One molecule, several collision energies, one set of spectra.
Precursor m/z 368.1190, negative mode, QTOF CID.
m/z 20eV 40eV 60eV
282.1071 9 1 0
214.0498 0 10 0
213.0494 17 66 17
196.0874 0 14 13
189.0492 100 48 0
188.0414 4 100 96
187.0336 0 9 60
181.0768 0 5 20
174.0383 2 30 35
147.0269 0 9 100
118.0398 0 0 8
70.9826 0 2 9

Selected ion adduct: [M-H]-
Annotated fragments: 189.0492 C10H9N2S-; 188.0414 C10H8N2S-; 187.0336 C10H7N2S-; 174.0383 C10H8NS-
What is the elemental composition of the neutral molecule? C18H19N5O2S
Structure, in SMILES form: Cc1ccc(-c2csc(NC(=O)c3cn(CC4(C)COC4)nn3)n2)cc1
